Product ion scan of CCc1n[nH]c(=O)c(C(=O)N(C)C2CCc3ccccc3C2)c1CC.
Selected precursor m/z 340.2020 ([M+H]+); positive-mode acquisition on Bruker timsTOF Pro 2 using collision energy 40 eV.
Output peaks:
peak_mz	Relative intensity	label
131.086	1.00	C10H11+
179.082	0.71	C9H11N2O2+
192.113	0.37	C10H14N3O+
91.055	0.30	C7H7+
129.070	0.07	C10H9+
116.063	0.06	C9H8+
165.103	0.05
151.087	0.03	C8H11N2O+
137.108	0.03	C8H13N2+
115.055	0.02	C9H7+
197.093	0.02
77.039	0.02	C6H5+
CCS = 180.2
